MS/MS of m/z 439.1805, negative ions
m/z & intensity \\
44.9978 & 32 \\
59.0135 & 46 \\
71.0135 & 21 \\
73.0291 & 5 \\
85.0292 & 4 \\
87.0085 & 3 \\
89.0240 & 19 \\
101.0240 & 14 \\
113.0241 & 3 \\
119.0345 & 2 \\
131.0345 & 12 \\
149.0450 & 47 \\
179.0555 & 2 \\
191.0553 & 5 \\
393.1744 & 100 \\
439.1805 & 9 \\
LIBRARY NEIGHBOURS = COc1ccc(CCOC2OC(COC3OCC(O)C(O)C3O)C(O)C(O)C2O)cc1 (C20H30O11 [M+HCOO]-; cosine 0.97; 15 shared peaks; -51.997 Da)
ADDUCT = [M+HCOO]-
NEUTRAL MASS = 394.1839
CANDIDATE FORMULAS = C18H31FO6S (-0.6 ppm), C22H26N4OS (-1.1 ppm), C17H30O10 (-4.1 ppm), C13H25F2N8O2P (+4.3 ppm), C10H29F2N8O2PS (-4.3 ppm); 49 CHNOPSFCl formulas within 5 ppm
FORMULA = C17H30O10
NEUTRAL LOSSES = CH2O2 (formic acid from the adduct) to 393.1744
GROUPS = alcohol; glycoside
NAME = (Z)-3-Hexenylvicianoside
SMILES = CCC=CCCOC1OC(COC2OCC(O)C(O)C2O)C(O)C(O)C1O
INSTRUMENT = Orbitrap ID-X
COLLISION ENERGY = merged NCE 15/20/60
